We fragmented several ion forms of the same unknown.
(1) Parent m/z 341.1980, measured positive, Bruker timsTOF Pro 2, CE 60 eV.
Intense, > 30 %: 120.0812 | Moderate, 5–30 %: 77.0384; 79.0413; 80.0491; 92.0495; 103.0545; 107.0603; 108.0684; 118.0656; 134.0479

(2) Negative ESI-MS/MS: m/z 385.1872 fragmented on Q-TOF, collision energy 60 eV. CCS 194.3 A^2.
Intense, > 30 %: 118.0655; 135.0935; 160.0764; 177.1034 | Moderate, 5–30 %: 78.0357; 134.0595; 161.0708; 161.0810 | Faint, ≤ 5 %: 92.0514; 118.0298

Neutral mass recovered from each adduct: 340.1907 from 341.1980 as [M+H]+, 340.1890 from 385.1872 as [M+HCOO]-.
Molecular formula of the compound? C19H24N4O2. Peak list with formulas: from the [M+H]+ precursor, 120.0812 C8H10N+, 108.0684 C6H8N2+, 103.0545 C8H7+, 92.0495 C6H6N+, 79.0413 C5H5N+. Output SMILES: CCC(NC(=O)NC(C)c1cccc(NC(C)=O)c1)c1ccncc1.
